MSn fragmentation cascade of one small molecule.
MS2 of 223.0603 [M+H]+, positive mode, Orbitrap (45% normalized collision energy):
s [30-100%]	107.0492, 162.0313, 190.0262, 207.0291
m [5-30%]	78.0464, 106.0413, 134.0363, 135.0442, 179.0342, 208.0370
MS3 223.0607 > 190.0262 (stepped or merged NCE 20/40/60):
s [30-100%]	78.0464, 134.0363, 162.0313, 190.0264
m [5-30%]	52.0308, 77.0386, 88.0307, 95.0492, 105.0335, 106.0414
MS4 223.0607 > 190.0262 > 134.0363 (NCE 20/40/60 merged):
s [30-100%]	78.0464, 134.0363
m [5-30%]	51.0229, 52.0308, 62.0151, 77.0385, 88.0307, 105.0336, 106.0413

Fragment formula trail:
C11H11O5+ -(CH5O)-> C10H6O4+ -(C2O2)-> C8H6O2+
formula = C11H10O5
class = Phenylpropanoids and polyketides > Coumarins and derivatives > Hydroxycoumarins
np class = Shikimates and Phenylpropanoids; Coumarins; Simple coumarins
smiles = c1(O)c(OC)c(OC)cc2ccc(=O)oc12
name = Fraxidin
reported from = Saposhnikovia divaricata, Salsola laricifolia, among others
